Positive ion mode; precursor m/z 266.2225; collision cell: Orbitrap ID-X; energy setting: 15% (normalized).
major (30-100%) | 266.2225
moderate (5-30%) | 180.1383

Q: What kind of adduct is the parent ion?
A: [M+H]+
Q: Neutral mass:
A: 265.2154
Q: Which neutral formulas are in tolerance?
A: C15H27N3O (-0.7 ppm)
Q: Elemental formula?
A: C15H27N3O
Q: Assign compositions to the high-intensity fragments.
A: 180.1383 C11H18NO+
Q: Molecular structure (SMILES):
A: C1CN(C2CCN(C(=O)CC3CCCC3)C2)CCN1
